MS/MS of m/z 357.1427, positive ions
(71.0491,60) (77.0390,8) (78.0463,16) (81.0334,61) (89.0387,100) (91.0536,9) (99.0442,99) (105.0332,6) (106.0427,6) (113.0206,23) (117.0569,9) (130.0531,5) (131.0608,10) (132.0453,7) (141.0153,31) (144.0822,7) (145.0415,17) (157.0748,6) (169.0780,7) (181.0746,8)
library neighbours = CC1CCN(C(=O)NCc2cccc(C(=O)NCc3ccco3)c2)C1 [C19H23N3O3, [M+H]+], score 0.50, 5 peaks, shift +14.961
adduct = [M+H]+
neutral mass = 356.1348
candidate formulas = C18H23F2O3P (+0.4 ppm), C17H19F3N2O3 (+1.8 ppm), C13H21N6O4P (-2.2 ppm), C22H19F3O (-9.5 ppm); 80 CHNOPSFCl formulas within 10 ppm
formula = C17H19F3N2O3
diagnostic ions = 91.0536 = benzyl/tropylium; 77.0390 = phenyl
rdbe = 8
smiles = CCOC1CC(c2nc(-c3ccc(COCC(F)(F)F)cc3)no2)C1
instrument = Bruker timsTOF Pro 2
collision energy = 60 eV
ccs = 183.1
